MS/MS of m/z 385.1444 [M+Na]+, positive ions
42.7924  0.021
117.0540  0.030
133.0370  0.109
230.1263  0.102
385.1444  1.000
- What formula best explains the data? C18H20F2N4O2
- DBE: 10
- Any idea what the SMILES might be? Cc1cnc(OCC2CCCN(C(=O)Nc3c(F)cccc3F)C2)nc1
- Instrument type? Orbitrap ID-X, MSn scans merged into one pseudo-MS2
- Energy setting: NCE 20/40/45/60 merged
